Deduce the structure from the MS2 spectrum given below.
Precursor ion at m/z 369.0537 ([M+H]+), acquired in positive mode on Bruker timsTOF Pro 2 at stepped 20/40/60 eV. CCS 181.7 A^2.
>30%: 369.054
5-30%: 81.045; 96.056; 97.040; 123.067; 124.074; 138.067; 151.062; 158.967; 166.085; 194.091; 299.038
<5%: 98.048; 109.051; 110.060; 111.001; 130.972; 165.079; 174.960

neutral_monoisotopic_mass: 368.0458
Best-matching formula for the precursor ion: C13H14ClN6O3S+
Major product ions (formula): 158.967 C6H4ClOS+; 109.051 C4H5N4+; 97.040 C4H5N2O+; 96.056 C4H6N3+; 81.045 C4H5N2+
Suggest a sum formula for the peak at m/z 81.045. C4H5N2+
The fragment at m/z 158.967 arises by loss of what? C7H10N6O2
Provide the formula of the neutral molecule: C13H13ClN6O3S
RDBE: 10
functional_groups: aniline nitrogen, sulfonamide, benzene ring, aryl chloride
Which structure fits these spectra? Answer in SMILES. Cc1nc(Cn2nnc(NS(=O)(=O)c3ccc(Cl)cc3)c2C)no1
